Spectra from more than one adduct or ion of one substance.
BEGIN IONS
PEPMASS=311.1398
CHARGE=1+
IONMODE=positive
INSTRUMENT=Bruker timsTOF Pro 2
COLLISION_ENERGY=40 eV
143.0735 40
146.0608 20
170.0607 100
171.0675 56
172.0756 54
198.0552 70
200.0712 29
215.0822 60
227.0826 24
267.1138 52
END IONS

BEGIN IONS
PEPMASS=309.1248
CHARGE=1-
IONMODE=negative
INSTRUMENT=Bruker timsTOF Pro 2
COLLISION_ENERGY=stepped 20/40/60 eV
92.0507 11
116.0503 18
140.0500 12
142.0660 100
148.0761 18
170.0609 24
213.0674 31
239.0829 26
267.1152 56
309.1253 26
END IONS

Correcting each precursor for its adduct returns 310.1325 from 311.1398 as [M+H]+, 310.1321 from 309.1248 as [M-H]-.
Based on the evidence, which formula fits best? C18H18N2O3
Which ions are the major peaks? from the [M+H]+ precursor, 215.0822 C12H11N2O2+, 198.0552 C12H8NO2+, 172.0756 C11H10NO+, 171.0675 C11H9NO+, 170.0607 C11H8NO+
Output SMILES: O=C(NC1CC12CC(O)C2)c1ccc(=O)n(-c2ccccc2)c1
